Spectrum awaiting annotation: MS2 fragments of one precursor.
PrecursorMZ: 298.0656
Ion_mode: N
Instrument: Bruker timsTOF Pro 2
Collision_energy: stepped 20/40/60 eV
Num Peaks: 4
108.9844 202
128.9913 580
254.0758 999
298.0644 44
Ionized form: [M-H]-
State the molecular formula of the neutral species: C14H15ClFNO3
Q: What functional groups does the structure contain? carboxylic acid; amide; benzene ring; pyrrolidine; aryl fluoride; aryl chloride
Top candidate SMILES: CC(C(=O)O)C1CCCN1C(=O)c1ccc(Cl)c(F)c1
